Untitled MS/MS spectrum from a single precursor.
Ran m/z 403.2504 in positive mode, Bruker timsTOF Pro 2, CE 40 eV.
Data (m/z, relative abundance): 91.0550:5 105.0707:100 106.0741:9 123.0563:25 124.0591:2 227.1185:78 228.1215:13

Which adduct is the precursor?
[M+H]+
Neutral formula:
C25H30N4O
Compound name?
N-(1-benzylpyrrolidin-3-yl)-3,5-dimethyl-1-[(4-methylphenyl)methyl]-1H-pyrazole-4-carboxamide
Compound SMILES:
Cc1ccc(Cn2nc(C)c(C(=O)NC3CCN(Cc4ccccc4)C3)c2C)cc1
